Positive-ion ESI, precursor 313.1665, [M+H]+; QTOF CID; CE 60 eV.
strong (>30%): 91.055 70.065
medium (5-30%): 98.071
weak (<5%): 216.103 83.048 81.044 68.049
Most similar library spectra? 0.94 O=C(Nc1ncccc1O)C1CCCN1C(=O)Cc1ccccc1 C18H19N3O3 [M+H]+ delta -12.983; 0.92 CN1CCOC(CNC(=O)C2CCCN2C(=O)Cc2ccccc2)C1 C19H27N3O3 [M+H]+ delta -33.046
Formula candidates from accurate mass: C14H29FO2S2 (-0.2 ppm), C14H21FN4O3 (-1.7 ppm), C17H20N4O2 (+1.9 ppm); 32 CHNOPSFCl formulas within 10 ppm
What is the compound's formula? C17H20N4O2
Report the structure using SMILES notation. Cn1nccc1NC(=O)C1CCCN1C(=O)Cc1ccccc1
